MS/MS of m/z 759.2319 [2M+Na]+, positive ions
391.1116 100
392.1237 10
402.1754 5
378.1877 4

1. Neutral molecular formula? C17H21FN2O4S
2. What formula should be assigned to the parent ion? C34H42F2N4NaO8S2+
3. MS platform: Bruker timsTOF Pro 2
4. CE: 60 eV
5. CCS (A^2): 253.3
